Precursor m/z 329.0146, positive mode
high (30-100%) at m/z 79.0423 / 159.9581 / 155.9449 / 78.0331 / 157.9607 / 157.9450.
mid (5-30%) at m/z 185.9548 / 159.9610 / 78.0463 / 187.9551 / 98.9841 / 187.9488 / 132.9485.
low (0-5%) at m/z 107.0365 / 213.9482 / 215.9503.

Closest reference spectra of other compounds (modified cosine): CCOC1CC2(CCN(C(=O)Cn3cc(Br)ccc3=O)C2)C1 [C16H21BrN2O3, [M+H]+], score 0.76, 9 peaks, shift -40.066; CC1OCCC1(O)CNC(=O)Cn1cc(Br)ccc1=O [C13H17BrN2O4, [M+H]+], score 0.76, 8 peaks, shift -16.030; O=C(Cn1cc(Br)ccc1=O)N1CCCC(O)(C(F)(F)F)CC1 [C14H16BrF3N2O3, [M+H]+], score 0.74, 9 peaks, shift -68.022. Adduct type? [M+H]+. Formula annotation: C12H13BrN2O4. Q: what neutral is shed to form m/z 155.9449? C7H11NO4. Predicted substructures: carboxylic acid, amide, pyridine, pyrrolidine, aryl bromide. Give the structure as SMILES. C(=O)(O)C1CCN(C(=O)Cn2cc(Br)ccc2=O)C1. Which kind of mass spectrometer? Bruker timsTOF Pro 2. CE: 60 eV. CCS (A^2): 160.4.
